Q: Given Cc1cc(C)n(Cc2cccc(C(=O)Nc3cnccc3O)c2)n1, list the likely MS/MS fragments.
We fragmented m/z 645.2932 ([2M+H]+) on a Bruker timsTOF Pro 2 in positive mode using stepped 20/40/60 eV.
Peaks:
MODERATE [5 to 30%]: 227.0811, 305.1407
INTENSE [over 30%]: 213.1024, 323.1513
